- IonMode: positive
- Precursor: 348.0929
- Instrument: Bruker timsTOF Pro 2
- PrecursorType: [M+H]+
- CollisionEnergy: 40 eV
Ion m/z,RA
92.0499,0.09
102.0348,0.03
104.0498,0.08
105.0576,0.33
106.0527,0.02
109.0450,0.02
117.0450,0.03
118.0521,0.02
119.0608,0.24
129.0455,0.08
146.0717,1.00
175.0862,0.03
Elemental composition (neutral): C15H14FN5O2S. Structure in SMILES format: n1cn(-c2ccc(C)c(NS(=O)(=O)c3cccc(F)c3C)c2)nn1. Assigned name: 3-fluoro-2-methyl-N-[2-methyl-5-(1H-1,2,3,4-tetrazol-1-yl)phenyl]benzene-1-sulfonamide.
